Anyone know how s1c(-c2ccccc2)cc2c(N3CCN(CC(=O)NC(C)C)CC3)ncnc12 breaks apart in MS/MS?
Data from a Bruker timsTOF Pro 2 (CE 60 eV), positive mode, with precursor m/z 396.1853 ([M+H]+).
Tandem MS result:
(82.065, 10)
(140.050, 9)
(186.038, 18)
(211.033, 62)
(213.048, 15)
(226.056, 7)
(227.064, 27)
(228.062, 13)
(240.060, 16)
(252.059, 14)
(254.075, 100)
(256.074, 8)
(280.091, 47)
(282.091, 5)
CCS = 205.6
